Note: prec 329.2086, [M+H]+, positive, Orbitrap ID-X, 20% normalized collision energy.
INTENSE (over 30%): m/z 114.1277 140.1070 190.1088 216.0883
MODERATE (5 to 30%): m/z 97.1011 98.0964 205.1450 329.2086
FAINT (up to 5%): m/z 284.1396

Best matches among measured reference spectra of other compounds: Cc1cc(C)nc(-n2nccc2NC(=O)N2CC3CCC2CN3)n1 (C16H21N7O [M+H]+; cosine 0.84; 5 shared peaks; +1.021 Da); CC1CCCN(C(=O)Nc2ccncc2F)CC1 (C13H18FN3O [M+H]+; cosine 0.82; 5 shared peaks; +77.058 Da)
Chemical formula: C17H24N6O
Proposed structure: N(C(=O)N1CC(C)CC1(C)C)c1ccnn1-c1nc(C)cc(C)n1
